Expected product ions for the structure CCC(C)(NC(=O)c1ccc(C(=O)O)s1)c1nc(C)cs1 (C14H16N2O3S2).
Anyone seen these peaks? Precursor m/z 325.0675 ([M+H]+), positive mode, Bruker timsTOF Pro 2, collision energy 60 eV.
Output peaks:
strong (>30%): 112.022 [C5H6NS+] 113.030 138.038 [C7H8NS+] 139.046 [C7H9NS+] 154.069 [C8H12NS+]
medium (5-30%): 82.066 [C5H8N+] 126.038 [C6H8NS+]
